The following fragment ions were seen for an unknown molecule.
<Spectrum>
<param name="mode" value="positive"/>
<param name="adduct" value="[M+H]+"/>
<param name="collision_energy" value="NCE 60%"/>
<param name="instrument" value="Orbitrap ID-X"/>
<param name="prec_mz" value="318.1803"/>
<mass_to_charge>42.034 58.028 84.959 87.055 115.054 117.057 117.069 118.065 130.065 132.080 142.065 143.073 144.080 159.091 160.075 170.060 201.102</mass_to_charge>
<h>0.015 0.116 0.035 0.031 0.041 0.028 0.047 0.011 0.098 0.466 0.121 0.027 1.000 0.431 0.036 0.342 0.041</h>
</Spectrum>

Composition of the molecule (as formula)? C17H23N3O3. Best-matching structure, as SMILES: CNC(=O)C(Cc1c[nH]c2ccccc12)NC(=O)OC(C)(C)C.
